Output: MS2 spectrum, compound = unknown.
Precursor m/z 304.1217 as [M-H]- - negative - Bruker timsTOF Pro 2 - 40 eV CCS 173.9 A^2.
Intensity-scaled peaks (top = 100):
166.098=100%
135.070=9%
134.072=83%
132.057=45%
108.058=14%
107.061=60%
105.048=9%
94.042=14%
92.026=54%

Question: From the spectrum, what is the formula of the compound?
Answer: C16H20ClN3O
Question: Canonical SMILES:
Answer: COC1CC(c2ncc[nH]2)N(CCc2cccc(Cl)c2)C1
